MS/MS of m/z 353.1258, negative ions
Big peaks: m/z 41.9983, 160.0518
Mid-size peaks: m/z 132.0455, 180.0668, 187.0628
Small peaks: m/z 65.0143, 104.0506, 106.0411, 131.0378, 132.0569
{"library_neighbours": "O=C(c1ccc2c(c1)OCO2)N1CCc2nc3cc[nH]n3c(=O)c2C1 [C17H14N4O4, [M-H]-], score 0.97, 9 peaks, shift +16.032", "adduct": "[M-H]-", "candidate_formulas": "C18H18N4O4 (+0.8 ppm), C11H18N10O2S (-1.2 ppm), C15H25ClF2N2OS (-3.8 ppm), C16H23FN4S2 (-4.9 ppm); 38 CHNOPSFCl formulas within 5 ppm", "formula": "C18H18N4O4", "precursor_ion": "C18H17N4O4-", "fragments": "160.0518 C8H6N3O-, 132.0455 C8H6NO-, 41.9983 CNO-", "diagnostic_ions": "41.9983 = cyanate", "smiles": "COc1cc(OC)cc(C(=O)N2CCc3nc4cc[nH]n4c(=O)c3C2)c1", "instrument": "Orbitrap ID-X", "collision_energy": "NCE 60"}
